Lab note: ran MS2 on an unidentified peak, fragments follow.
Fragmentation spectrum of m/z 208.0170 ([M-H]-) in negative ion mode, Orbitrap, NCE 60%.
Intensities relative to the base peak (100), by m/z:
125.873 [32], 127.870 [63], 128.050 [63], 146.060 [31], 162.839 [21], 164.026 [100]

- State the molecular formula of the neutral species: C10H8ClNO2
- What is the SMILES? O=C(O)Cc1cc2cc(Cl)ccc2[nH]1
- Which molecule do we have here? 2-(5-chloro-1H-indol-2-yl)acetic acid
